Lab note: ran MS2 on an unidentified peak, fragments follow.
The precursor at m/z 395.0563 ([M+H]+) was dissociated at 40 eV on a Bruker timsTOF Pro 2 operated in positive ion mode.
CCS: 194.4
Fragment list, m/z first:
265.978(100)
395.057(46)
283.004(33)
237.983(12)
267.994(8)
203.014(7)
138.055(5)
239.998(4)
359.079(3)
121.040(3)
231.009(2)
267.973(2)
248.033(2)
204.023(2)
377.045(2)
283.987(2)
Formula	C18H16Cl2N2O4
Smiles	C(=O)(NC1CCC(C(=O)O)C1)c1ccc(Oc2cccc(Cl)c2Cl)nc1
